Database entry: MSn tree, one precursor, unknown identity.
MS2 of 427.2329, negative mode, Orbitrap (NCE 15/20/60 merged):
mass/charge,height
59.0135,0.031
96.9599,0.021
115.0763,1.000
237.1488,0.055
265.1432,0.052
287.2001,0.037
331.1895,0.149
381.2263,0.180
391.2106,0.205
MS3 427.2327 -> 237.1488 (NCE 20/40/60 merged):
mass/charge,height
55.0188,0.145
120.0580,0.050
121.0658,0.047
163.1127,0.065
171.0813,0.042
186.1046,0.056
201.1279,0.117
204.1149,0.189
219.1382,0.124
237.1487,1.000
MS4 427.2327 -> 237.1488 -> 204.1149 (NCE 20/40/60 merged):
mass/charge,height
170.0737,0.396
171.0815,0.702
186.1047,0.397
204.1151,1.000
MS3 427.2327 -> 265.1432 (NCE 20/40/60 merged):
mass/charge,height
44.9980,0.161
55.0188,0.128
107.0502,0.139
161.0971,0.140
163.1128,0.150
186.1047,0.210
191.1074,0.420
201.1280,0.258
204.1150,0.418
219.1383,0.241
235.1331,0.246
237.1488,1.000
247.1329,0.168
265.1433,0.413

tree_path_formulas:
C22H35O8- -(C8H14O5)-> C14H21O3- -(CH5O)-> C13H16O2-
C22H35O8- -(C7H14O4)-> C15H21O4-
Adduct	[M+HCOO]-
Formula	C21H34O6
Smiles	CCCCCC(=O)OC1C=C2COC(O)C2(O)C2(C)C(O)CCC(C)(C)C12
